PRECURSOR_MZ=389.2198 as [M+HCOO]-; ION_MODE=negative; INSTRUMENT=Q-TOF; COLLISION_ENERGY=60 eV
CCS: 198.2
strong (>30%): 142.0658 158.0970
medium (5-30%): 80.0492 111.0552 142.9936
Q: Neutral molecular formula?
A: C19H28N4O2
Q: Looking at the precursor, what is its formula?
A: C20H29N4O4-
Q: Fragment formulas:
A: 158.0970 C11H12N-, 142.0658 C10H8N-, 111.0552 C5H7N2O-
Q: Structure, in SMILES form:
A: CCNC(=O)N1CCC(NC(=O)N2Cc3ccccc3C(C)(C)C2)C1
